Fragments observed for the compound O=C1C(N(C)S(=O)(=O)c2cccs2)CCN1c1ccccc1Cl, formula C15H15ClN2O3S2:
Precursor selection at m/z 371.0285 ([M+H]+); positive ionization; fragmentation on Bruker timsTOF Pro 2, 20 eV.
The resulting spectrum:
{371.029, 0.74} (C15H16ClN2O3S2+);{287.026, 0.33} (C11H12ClN2O3S+);{259.031, 0.04} (C10H12ClN2O2S+);{223.064, 0.10} (C11H12ClN2O+);{207.068, 0.02} (C11H12ClN2+);{204.015, 0.05} (C7H10NO2S2+);{195.044, 0.05};{194.038, 0.02} (C10H9ClNO+);{166.043, 0.06} (C9H9ClN+);{146.957, 0.03} (C4H3O2S2+);{140.027, 1.00} (C7H7ClN+)
CCS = 176.2
